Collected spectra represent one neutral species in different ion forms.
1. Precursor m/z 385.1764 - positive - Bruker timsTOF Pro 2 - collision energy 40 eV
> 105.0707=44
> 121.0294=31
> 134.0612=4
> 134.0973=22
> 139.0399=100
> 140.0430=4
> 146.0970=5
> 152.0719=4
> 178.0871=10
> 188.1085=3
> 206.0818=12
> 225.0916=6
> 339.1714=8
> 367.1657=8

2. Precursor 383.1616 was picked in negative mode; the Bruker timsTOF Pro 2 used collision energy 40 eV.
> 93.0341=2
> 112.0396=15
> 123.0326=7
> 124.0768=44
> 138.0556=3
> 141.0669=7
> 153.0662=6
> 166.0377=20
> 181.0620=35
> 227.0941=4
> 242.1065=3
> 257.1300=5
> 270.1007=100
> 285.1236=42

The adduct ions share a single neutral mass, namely 384.1691 from 385.1764 as [M+H]+; 384.1689 from 383.1616 as [M-H]-.
FORMULA: C21H24N2O5
FRAGMENTS: from the [M+H]+ precursor, 206.0818 C11H12NO3+; 139.0399 C7H7O3+; 134.0973 C9H12N+; 121.0294 C7H5O2+; 105.0707 C8H9+
SMILES: Cc1oc(CN(C)C(=O)C2CC(=O)N(CCc3ccccc3)C2)cc1C(=O)O
